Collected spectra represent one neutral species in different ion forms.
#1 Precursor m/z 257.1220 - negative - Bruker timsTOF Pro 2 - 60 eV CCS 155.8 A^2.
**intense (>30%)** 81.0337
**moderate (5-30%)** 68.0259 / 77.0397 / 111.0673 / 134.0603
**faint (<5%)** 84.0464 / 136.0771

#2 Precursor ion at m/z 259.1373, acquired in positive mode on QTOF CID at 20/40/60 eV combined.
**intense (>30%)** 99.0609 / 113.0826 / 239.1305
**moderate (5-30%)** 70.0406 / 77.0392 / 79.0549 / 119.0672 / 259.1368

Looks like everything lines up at 258.1293 from 257.1220 as [M-H]-; 258.1300 from 259.1373 as [M+H]+ neutral.
Formula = C11H16F2N4O
Fragments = from the [M-H]- precursor, 134.0603 C8H8NO-, 111.0673 C4H7N4-, 81.0337 C5H5O-, 77.0397 C6H5-, 68.0259 C2H2N3-
Smiles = CN(Cc1ncn[nH]1)C(=O)C1CCC(F)(F)CC1
